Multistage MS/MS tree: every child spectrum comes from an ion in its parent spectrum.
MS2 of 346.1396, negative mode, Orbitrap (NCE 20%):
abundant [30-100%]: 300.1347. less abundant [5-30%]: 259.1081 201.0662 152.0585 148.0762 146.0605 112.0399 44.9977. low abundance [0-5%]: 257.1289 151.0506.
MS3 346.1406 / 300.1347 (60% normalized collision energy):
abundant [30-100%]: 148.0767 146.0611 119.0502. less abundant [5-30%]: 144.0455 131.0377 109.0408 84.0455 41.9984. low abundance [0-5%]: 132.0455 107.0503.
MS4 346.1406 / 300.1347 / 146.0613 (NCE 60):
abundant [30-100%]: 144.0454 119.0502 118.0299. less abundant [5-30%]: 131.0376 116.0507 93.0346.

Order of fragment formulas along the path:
C17H20N3O5-, minus CH2O2 gives C16H18N3O3-, minus C7H10N2O2 gives C9H8NO-
What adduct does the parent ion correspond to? [M+HCOO]-
So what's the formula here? C16H19N3O3
Suggested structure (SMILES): CCc1onc(C)c1NC(=O)N1CCc2ccc(O)cc2C1
